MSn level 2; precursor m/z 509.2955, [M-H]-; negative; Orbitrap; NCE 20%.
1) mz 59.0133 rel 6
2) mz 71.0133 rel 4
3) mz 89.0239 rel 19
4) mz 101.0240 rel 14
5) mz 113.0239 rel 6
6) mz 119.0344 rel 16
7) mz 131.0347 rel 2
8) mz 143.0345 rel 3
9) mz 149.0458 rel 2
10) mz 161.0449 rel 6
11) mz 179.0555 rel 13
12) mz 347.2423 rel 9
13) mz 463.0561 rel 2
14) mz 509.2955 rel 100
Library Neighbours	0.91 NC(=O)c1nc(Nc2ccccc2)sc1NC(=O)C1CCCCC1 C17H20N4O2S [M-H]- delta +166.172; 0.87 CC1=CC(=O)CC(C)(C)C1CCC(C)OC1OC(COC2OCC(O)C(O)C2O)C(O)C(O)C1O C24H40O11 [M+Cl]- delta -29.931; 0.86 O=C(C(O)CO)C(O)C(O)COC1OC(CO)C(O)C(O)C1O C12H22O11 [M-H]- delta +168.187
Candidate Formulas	C17H42F3N8O4P (+1.8 ppm), C24H46O11 (-2.4 ppm), C26H48F2O3S2 (+2.9 ppm), C19H43N8O6P (-3.0 ppm); 68 CHNOPSFCl formulas within 5 ppm
Formula	C24H46O11
Precursor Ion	C24H45O11-
Diagnostic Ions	113.0239 = hexuronic-acid or hexose ring fragment; 59.0133 = acetate or sugar cross-ring ion
Smiles	CCCCCCCCCCCCOC1OC(CO)C(OC2OC(CO)C(O)C(O)C2O)C(O)C1O
